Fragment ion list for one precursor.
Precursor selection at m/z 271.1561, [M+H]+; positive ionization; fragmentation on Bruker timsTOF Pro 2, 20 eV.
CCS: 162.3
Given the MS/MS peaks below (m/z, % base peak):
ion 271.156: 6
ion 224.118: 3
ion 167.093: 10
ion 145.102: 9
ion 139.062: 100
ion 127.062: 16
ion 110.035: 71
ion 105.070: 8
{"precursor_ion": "C15H19N4O+", "fragments": "167.093 C7H11N4O+, 145.102 C11H13+, 139.062 C5H7N4O+, 127.062 C4H7N4O+, 110.035 C4H4N3O+", "formula": "C15H18N4O", "smiles": "Cn1cnc(C(=O)N2CC(C)(C)C2c2ccccc2)n1"}
